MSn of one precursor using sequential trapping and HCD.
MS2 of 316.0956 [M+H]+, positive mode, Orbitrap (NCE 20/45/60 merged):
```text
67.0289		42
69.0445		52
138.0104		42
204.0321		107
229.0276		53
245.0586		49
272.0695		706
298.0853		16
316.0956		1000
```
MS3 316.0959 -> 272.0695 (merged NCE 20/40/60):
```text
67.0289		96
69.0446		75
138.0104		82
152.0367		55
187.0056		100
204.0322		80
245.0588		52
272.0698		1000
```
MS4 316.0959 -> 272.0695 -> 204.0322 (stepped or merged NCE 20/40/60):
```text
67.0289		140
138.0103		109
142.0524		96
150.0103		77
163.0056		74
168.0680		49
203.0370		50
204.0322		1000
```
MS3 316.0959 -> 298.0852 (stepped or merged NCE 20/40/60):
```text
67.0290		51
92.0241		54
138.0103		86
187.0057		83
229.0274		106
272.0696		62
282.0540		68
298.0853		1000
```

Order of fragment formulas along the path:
C15H15ClN5O+ -(C2H4O)-> C13H11ClN5+ -(C3H4N2)-> C10H7ClN3+
C15H15ClN5O+ -(H2O)-> C15H13ClN5+
1. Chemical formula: C15H14ClN5O
2. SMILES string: N#Cc1c(N)nc(N2CCOCC2)nc1-c1ccc(Cl)cc1
